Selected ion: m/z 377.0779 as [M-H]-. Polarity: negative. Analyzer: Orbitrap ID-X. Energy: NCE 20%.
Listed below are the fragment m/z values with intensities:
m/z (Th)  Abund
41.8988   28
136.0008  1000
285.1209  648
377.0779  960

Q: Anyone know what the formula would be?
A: C15H17F3N2O4S
Q: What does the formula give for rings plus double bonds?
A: 7
Q: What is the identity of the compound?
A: N-CYCLOHEPTYL-5-[5-(TRIFLUOROMETHYL)-1,2-OXAZOL-3-YL]FURAN-2-SULFONAMIDE
Q: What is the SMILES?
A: O=S(=O)(NC1CCCCCC1)c1ccc(-c2cc(C(F)(F)F)on2)o1
